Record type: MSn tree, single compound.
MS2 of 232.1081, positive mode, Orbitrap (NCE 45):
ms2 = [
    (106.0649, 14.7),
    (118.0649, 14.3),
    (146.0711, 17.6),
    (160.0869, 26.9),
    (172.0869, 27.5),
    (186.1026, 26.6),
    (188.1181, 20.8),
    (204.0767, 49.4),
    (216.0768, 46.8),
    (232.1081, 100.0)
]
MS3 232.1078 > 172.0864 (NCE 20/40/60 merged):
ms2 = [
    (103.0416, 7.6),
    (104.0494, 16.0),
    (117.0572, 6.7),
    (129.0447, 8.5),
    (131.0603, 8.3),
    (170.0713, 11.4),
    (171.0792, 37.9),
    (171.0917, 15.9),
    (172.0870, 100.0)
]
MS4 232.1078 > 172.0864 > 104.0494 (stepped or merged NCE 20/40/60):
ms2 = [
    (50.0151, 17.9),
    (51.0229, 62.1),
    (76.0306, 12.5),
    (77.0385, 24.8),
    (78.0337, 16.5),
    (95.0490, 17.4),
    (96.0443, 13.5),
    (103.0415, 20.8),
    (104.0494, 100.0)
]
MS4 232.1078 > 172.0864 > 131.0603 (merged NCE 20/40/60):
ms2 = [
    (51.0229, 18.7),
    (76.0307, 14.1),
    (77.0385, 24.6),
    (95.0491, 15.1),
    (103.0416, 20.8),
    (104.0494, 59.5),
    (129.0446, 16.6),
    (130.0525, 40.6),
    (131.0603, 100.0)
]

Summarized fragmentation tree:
C12H14N3O2+ -(C2H4O2)-> C10H10N3+ -(C2H3N)-> C8H7N2+
Question: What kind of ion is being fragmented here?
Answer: [M+H]+
Question: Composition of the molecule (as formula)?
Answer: C12H13N3O2
Question: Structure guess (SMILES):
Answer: Cc1nn(C)c2nc(C3CC3)cc(C(=O)O)c12
